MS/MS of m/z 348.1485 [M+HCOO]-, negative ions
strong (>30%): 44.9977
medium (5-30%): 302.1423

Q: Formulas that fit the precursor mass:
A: C17H22ClN3 (+0.2 ppm), C14H25NO4S (-0.4 ppm), C15H18FN5O (+2.5 ppm), C13H23FN3O2P (-3.0 ppm), C15H26FNS2 (+4.0 ppm); 10 CHNOPSFCl formulas within 5 ppm
Q: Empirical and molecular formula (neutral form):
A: C15H18FN5O
Q: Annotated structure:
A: CC(NC(=O)C1CCNc2c1nnn2C)c1ccc(F)cc1
Q: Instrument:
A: Orbitrap ID-X
Q: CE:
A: NCE 15%
